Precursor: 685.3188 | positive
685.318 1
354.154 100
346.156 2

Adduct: [2M+Na]+
Formula: C16H21N5O3
Instrument: Bruker timsTOF Pro 2
Collision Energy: 20 eV
Ccs: 252.6
